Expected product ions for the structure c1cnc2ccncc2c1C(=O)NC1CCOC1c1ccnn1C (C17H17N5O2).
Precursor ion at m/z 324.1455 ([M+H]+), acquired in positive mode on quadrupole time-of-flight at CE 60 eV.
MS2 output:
large	129.045 / 102.034
medium	157.040 / 151.087 / 131.060 / 95.061 / 83.061 / 75.023 / 74.016
small	174.066 / 109.041 / 103.030
CCS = 170.6
